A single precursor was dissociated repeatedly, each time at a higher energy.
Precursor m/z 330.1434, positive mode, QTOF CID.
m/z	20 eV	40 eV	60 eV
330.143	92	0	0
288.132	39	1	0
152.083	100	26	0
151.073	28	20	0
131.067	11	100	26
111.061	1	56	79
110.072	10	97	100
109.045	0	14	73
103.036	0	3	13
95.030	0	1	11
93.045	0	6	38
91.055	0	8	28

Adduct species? [M+H]+
Annotate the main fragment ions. 288.132 C13H17F3N3O+; 151.073 C7H10F3+; 131.067 C7H9F2+; 111.061 C7H8F+; 110.072 C5H8N3+; 109.045 C7H6F+; 103.036 C5H5F2+; 93.045 C5H5N2+
Neutral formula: C15H18F3N3O2
Molecular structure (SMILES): CC(=O)Nc1cccnc1NC(=O)C1CCCC(C(F)(F)F)C1
